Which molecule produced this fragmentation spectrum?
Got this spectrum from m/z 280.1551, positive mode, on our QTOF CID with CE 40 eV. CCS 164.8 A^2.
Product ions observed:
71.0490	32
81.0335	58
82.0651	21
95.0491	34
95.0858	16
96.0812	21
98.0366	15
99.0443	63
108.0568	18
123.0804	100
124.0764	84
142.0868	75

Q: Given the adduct [M+H]+, what is the neutral mass? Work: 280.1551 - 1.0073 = 279.1478 Da.
Q: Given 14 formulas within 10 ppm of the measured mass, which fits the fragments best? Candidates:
C8H21N7O2S +0.3 ppm, 97%
C15H21NO4 +2.7 ppm, 100%
C13H18FN5O -6.1 ppm, 100%
C9H22N5O3P +6.4 ppm, 100%
C8H18FN7O3 +8.3 ppm, 100%
Fragment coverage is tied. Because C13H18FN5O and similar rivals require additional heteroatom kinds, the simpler C15H21NO4 is chosen (+2.7 ppm; RDBE 6).
Fragment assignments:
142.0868 C7H12NO2+, loss of C8H10O2
124.0764 C7H10NO+, loss of C8H12O3
123.0804 C8H11O+, loss of C7H11NO3
99.0443 C5H7O2+, loss of C10H15NO2
95.0491 C6H7O+, loss of C9H15NO3
81.0335 C5H5O+, loss of C10H17NO3
71.0490 C4H7O+, loss of C11H15NO3
Fragment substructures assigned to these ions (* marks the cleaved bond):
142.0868 *CCN(*)CC1CC1C(=O)O
123.0804 *CC(*)c1ccc(CC)o1
99.0443 *CC1CC1C(=O)O
95.0491 *c1ccc(CC)o1
Record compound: rac-(1R,2R)-2-{[3-(5-ethylfuran-2-yl)morpholin-4-yl]methyl}cyclopropane-1-carboxylic acid [C15H21NO4] CCc1ccc(C2COCCN2CC2CC2C(=O)O)o1
